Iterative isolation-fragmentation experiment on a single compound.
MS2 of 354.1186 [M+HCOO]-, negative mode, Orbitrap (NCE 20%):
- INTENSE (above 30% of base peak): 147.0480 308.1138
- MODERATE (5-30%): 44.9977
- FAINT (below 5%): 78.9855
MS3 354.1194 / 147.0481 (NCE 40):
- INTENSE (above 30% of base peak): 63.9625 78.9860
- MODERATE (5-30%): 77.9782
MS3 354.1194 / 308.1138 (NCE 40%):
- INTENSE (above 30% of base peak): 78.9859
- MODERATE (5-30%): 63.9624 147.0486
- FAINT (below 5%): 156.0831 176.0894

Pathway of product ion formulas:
C14H22F2NO5S-, minus C8H11F2NO3 gives C6H11O2S-
C14H22F2NO5S-, minus CH2O2 gives C13H20F2NO3S-
{"formula": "C13H21F2NO3S", "smiles": "O=C(CS(=O)(=O)C1CCCC1)NC1CCC(F)(F)CC1"}
